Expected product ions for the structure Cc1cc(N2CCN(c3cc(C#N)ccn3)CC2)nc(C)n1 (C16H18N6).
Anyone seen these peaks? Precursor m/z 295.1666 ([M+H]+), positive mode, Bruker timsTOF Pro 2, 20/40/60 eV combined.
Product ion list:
m/z 295.1673 (100) m/z 172.0874 (57) m/z 103.0294 (32) m/z 150.1029 (20) m/z 109.0763 (7) m/z 123.0907 (7) m/z 157.0637 (6) m/z 146.0715 (5) m/z 156.0565 (4) m/z 122.0843 (4) m/z 144.0562 (4) m/z 130.0407 (4)
CCS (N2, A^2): 178.7
